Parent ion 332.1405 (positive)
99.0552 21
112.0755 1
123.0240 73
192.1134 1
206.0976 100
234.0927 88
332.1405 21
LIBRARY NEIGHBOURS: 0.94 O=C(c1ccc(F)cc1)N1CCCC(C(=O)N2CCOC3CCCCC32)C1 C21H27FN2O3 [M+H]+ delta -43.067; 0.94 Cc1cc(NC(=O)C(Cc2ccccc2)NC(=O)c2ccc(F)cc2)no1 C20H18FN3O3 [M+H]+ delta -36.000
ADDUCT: [M+H]+
CANDIDATE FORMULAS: C17H18FN3O3 (0.0 ppm), C14H22ClF4NO (+1.9 ppm), C12H22ClN7S (-4.1 ppm), C15H23FNO4P (-5.0 ppm); 29 CHNOPSFCl formulas within 5 ppm
FORMULA: C17H18FN3O3
FRAGMENTS: 234.0927 C13H13FNO2+; 206.0976 C12H13FNO+; 123.0240 C7H4FO+; 99.0552 C4H7N2O+
SMILES: Cc1cc(NC(=O)C2CCN(C(=O)c3ccccc3F)CC2)no1
INSTRUMENT: Orbitrap ID-X
COLLISION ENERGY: NCE 20%
